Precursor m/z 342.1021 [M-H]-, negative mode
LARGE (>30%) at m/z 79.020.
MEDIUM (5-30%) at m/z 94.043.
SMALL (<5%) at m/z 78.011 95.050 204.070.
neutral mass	343.1090
candidate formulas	C15H21NO6S (+1.2 ppm), C18H18ClN3O2 (+1.8 ppm), C15H22Cl2F3N (+3.6 ppm), C16H22FNO2S2 (+5.2 ppm); 68 CHNOPSFCl formulas within 10 ppm
formula	C15H21NO6S
groups	carboxylic acid, sulfonamide, piperidine, furan
smiles	Cc1oc(C)c(S(=O)(=O)N2CCCC3(CCOC3)C2)c1C(=O)O
instrument	Bruker timsTOF Pro 2
collision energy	60 eV
ccs	177.3
